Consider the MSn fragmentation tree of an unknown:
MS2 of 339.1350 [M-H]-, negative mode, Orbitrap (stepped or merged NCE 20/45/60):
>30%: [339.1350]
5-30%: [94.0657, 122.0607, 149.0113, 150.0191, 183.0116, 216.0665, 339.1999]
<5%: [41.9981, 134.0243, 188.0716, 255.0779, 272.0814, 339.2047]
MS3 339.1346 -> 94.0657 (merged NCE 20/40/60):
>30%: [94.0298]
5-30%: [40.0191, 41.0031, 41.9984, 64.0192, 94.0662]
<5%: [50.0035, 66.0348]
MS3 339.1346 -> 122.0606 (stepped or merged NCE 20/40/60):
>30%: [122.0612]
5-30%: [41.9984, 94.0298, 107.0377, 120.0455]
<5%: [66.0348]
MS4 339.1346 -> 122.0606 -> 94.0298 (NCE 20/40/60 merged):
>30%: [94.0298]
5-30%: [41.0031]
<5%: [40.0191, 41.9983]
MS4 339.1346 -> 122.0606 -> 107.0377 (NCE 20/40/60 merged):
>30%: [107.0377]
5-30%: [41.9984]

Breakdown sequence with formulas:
C19H19N2O4- -(C13H11NO4)-> C6H8N-
C19H19N2O4- -(C12H11NO3)-> C7H8NO- -(C2H4)-> C5H4NO-
C19H19N2O4- -(C12H11NO3)-> C7H8NO- -(CH3)-> C6H5NO-
formula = C19H20N2O4
smiles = CCc1cc(C(=O)Nc2ccc3c(c2)OC2(CCCC2)O3)cc(=O)[nH]1
